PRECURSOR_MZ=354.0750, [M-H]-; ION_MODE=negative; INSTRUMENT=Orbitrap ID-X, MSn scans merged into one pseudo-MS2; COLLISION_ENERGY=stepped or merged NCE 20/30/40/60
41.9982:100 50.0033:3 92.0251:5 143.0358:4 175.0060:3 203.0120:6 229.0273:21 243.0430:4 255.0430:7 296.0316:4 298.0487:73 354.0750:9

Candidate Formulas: C23H14FNS (-2.3 ppm), C11H19Cl2N5O4 (+2.4 ppm), C8H15F5N5O3P (-2.8 ppm), C17H14ClN5O2 (-3.7 ppm); 56 CHNOPSFCl formulas within 5 ppm
Formula: C17H14ClN5O2
Diagnostic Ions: 41.9982 = cyanate
Smiles: n1c(-c2ccc(Cl)cc2)nn2c1ncc1c(=O)n(CCCO)ccc12
